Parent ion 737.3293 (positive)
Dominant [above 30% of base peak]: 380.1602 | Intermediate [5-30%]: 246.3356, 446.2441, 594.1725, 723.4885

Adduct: [2M+Na]+
Formula: C19H23N3O4
Rdbe: 10
Instrument: Bruker timsTOF Pro 2
Collision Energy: 60 eV
Ccs: 244.7
